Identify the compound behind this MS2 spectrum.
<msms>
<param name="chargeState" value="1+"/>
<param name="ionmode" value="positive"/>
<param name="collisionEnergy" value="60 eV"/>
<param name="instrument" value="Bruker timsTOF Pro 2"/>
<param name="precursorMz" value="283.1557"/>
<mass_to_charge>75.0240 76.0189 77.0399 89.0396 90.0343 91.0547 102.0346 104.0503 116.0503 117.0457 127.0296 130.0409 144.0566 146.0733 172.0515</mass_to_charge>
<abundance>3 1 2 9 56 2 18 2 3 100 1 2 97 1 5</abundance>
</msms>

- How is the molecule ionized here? [M+H]+
- Give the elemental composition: C16H18N4O
- Which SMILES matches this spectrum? O=C(c1cccc(-c2ncn[nH]2)c1)N1CCCC1C1CC1
